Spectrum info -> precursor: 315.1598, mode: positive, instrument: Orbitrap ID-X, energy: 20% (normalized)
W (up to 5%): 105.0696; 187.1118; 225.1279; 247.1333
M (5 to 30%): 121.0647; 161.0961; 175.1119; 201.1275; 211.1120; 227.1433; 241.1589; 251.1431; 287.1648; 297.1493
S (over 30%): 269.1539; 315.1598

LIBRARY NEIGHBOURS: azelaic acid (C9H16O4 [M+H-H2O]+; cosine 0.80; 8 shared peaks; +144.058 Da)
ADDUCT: [M+H]+
CANDIDATE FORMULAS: C11H24ClFN4O3 (+1.4 ppm), C10H24FN4O4P (+1.9 ppm), C19H22O4 (+2.3 ppm), C11H26N2O6S (+4.3 ppm), C14H23ClN4O2 (+5.0 ppm); 17 CHNOPSFCl formulas within 5 ppm
FORMULA: C19H22O4
FRAGMENTS: 297.1493 C19H21O3+, 269.1539 C18H21O2+, 251.1431 C18H19O+, 241.1589 C17H21O+, 121.0647 C8H9O+
CLASS: Lipids and lipid-like molecules > Prenol lipids > Diterpenoids
GROUPS: ketone; furan
NAME: cis-Dehydrocrotonin
SMILES: CC1=CC(=O)CC2C1CCC(C)C21COC(c2ccoc2)C1=O
